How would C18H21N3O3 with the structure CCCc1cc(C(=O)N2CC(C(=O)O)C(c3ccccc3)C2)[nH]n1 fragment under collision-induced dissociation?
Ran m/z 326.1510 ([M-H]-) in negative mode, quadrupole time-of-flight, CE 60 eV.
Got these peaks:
high (>30%): 117.072 [C9H9-]. mid (5-30%): 105.034; 109.077 [C6H9N2-]; 115.054 [C9H7-]; 152.084 [C7H10N3O-]. low (<5%): 81.046 [C4H5N2-]; 92.052 [C6H6N-]; 93.045 [C5H5N2-].
